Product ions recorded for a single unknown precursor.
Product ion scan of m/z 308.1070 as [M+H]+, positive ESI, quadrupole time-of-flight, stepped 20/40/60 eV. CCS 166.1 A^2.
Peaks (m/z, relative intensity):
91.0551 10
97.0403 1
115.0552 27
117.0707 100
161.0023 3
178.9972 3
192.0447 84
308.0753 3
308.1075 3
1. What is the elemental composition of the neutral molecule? C14H17N3O3S
2. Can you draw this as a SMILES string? Cc1onc(N)c1S(=O)(=O)N(C)C1CCc2ccccc21
